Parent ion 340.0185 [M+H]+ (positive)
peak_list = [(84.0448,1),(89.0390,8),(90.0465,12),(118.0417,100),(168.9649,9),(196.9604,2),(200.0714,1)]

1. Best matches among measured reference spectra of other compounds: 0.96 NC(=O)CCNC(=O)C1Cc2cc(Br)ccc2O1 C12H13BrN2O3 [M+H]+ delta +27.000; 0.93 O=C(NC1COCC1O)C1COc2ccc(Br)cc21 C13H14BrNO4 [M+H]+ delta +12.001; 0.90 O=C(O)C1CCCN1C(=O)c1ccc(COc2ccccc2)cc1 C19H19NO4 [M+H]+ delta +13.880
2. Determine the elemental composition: C14H14BrNO4
3. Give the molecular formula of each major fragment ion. 168.9649 C7H6Br+, 118.0417 C8H6O+, 90.0465 C7H6+
4. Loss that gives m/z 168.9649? C7H9NO4
5. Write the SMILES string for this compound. COC(=O)C1(NC(=O)C2COc3ccc(Br)cc32)CC1
6. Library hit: methyl 1-(5-bromo-2,3-dihydro-1-benzofuran-3-amido)cyclopropane-1-carboxylate
7. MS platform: Bruker timsTOF Pro 2
8. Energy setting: 60 eV
9. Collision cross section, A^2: 165.5
